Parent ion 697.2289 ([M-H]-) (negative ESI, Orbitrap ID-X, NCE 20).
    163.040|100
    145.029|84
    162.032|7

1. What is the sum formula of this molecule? C39H38O12
2. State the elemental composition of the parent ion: C39H37O12-
3. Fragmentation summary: 163.040 C9H7O3-; 162.032 C9H6O3-; 145.029 C9H5O2-
4. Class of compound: Lignans, neolignans and related compounds
5. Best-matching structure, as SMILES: COc1cc(C(O)C(COC(=O)C=Cc2ccc(O)cc2)Oc2c(OC)cc(C=CCOC(=O)C=Cc3ccc(O)cc3)cc2OC)ccc1O
6. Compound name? Dadahol A
